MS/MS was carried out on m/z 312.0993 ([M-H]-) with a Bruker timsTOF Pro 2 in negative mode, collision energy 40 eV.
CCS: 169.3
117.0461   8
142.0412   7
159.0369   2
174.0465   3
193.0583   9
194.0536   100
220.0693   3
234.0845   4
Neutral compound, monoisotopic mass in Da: 313.1060. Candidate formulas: C8H17ClFN7O3 (+0.1 ppm), C16H15N3O4 (+1.0 ppm), C14H17F2N3OS (+1.7 ppm), C16H18ClF2NO (+6.6 ppm); 45 CHNOPSFCl formulas within 10 ppm. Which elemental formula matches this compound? C14H17F2N3OS. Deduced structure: C(C)(Nc1nc(C(F)F)nc2ccccc12)C(CO)SC.
